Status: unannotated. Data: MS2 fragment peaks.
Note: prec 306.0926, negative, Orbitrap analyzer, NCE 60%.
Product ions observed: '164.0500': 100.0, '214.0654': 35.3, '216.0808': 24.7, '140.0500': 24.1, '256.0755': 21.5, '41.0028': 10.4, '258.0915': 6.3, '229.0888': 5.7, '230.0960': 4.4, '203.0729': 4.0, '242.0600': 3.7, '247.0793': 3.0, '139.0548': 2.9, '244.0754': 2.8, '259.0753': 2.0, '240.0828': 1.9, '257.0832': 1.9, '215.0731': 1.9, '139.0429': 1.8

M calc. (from [M-H]-): 306.0926 + 1.0073 = 307.0999 Da
23 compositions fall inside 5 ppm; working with C19H14FNO2 (-3.2 ppm; RDBE 13).
Interpretation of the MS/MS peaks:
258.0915 C18H12NO-, loss of CHFO
230.0960 C17H12N-, loss of C2HFO2
229.0888 C17H11N-, loss of C2H2FO2
216.0808 C16H10N-, loss of C3H3FO2
214.0654 C16H8N-, loss of C3H5FO2
140.0500 C10H6N-, loss of C9H7FO2
41.0028 C2HO-, loss of C17H12FNO
Interpreted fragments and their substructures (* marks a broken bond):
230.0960 *Cc1ccc(C#Cc2ccccc2CC#N)cc1*
229.0888 *Cc1ccc(C#Cc2ccccc2CC#N)cc1*
216.0808 *c1ccc(C#Cc2ccccc2CC#N)cc1*
214.0654 *c1ccc(C#Cc2ccccc2CC#N)cc1*
All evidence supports C19H14FNO2 with the connectivity C(Cc1ccc(C#Cc2ccccc2CC#N)cc1F)C(=O)O.
